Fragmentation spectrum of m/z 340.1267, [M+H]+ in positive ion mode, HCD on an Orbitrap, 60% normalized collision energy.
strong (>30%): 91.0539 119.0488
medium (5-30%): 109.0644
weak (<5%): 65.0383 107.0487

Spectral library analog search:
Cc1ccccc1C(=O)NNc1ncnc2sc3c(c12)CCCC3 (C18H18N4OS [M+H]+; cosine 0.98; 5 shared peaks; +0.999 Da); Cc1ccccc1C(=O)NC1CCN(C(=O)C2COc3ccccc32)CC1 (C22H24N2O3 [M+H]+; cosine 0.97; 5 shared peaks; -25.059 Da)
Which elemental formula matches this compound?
C16H16F3N3O2
Annotate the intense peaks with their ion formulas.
119.0488 C8H7O+; 91.0539 C7H7+
SMILES:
Cc1ccccc1C(=O)N1CCCC(c2nnc(C(F)(F)F)o2)C1
